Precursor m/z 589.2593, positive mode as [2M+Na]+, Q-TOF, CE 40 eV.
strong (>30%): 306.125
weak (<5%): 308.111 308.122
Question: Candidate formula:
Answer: C13H21N3O2S
